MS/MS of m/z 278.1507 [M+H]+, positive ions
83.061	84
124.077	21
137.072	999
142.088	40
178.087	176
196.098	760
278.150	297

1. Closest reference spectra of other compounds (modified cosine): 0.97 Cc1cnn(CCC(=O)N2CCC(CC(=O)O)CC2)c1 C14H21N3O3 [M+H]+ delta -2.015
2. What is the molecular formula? C14H19N3O3
3. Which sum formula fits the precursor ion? C14H20N3O3+
4. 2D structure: Cc1cnn(CCC(=O)N2C3CCC2C(C(=O)O)C3)c1
5. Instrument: Bruker timsTOF Pro 2
6. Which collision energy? 20 eV
7. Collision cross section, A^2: 161.6
